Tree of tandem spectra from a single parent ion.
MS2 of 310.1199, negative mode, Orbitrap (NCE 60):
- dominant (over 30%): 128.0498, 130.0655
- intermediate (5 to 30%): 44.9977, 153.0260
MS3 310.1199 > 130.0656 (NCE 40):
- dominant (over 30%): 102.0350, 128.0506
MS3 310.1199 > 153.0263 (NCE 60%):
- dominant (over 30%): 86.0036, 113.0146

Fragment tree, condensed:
C17H16N3O3- -(C8H8N2O3)-> C9H8N-
Precursor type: [M+HCOO]-
Identify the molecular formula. C16H15N3O
What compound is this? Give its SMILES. C(=O)(Nc1cnccc1C)C(C)c1cccc(C#N)c1
